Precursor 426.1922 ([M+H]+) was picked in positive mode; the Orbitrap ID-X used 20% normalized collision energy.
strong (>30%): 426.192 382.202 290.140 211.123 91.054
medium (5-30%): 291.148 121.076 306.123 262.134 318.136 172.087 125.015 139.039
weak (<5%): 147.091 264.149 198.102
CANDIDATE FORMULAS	C17H24F5N5O2 (-0.2 ppm), C25H23N5O2 (-0.6 ppm), C11H26F3N7O7 (+0.8 ppm), C16H29ClFN5O5 (+1.9 ppm), C22H29F2NO3S (+3.1 ppm); 60 CHNOPSFCl formulas within 5 ppm
FORMULA	C25H23N5O2
PRECURSOR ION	C25H24N5O2+
NAME	BENZYL 3-[4-(PYRIDIN-2-YL)PIPERAZIN-1-YL]QUINOXALINE-2-CARBOXYLATE
SMILES	O=C(OCc1ccccc1)c1nc2ccccc2nc1N1CCN(c2ccccn2)CC1
